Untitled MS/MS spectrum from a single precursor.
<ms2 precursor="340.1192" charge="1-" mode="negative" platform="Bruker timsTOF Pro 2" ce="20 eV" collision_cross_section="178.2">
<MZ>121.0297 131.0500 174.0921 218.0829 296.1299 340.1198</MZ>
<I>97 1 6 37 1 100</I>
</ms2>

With [M-H]- as the ion type, we get M = 340.1192 + 1.0073 = 341.1265.
61 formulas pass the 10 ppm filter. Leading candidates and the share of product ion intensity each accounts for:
C19H19NO5 +0.5 ppm, 100%
C12H19N7O3S -1.6 ppm, 100%
C16H20FNO6 -2.9 ppm, 100%
Candidate C19H19NO5 preferred (+0.5 ppm, RDBE 11); candidates such as C12H19N7O3S achieve the same coverage only with more heteroatom kinds.
The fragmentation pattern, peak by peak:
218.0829 C12H12NO3-, loss of C7H6O2
174.0921 C11H12NO-, loss of C8H6O4
121.0297 C7H5O2-, loss of C12H13NO3
Correct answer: O=C(O)c1ccccc1CCC(=O)N1CCOc2cc(O)ccc2C1 with formula C19H19NO5
